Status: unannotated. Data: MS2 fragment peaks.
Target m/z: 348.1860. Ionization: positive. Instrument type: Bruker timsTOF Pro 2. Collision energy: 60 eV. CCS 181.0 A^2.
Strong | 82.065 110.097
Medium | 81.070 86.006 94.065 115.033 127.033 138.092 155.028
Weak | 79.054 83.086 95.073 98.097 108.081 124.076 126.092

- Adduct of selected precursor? [M+H]+
- Determine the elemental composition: C17H25N5OS
- What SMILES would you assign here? Cc1cc(C)n(CC2CCCCN2CC(=O)N(C)c2nccs2)n1
